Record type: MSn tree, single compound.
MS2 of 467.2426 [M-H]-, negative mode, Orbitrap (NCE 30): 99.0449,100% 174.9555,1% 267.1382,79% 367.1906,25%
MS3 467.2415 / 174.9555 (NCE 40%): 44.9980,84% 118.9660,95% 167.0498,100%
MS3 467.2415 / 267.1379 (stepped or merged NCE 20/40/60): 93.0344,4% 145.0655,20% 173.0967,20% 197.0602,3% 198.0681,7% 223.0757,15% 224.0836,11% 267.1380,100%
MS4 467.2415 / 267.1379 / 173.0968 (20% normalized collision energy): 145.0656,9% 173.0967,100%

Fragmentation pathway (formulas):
C28H35O6-, minus C10H16O4 gives C18H19O2-, minus C6H6O gives C12H13O-
Which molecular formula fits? C28H36O6. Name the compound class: Benzenoids > Benzene and substituted derivatives > Diphenylmethanes. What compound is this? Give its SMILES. CCC(C)(Oc1ccc(C2(c3ccc(OC(C)(CC)C(=O)O)cc3)CCCCC2)cc1)C(=O)O. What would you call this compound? clinofibrate.
